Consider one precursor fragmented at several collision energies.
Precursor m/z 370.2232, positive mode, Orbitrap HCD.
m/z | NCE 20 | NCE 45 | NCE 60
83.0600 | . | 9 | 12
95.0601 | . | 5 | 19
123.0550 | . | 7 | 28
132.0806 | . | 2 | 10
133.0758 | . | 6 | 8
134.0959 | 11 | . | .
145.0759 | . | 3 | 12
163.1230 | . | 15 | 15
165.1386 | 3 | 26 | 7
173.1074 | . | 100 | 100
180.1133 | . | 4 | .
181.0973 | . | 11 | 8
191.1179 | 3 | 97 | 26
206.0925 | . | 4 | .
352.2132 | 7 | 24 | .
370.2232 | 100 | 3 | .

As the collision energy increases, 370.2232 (C20H28N5O2+) gives way to 173.1074 (C11H13N2+) as the dominant ion.
Q: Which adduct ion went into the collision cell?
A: [M+H]+
Q: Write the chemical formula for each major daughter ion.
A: 352.2132 C20H26N5O+; 191.1179 C11H15N2O+; 173.1074 C11H13N2+; 165.1386 C10H17N2+; 163.1230 C10H15N2+; 145.0759 C9H9N2+; 134.0959 C9H12N+; 132.0806 C9H10N+
Q: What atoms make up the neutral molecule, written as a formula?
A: C20H27N5O2
Q: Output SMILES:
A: c1cc(N2CCOCC2)cnc1NC(=O)c1cn(C)nc1C1CCCCC1
